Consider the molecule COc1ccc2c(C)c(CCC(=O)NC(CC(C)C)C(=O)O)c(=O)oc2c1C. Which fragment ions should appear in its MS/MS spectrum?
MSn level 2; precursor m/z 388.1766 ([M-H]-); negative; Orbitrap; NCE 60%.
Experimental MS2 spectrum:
- Abundant, 30-100%: 130.086
- Less abundant, 5-30%: 180.102, 110.024, 67.018
- Low abundance, 0-5%: 122.036, 215.069, 227.034, 188.046
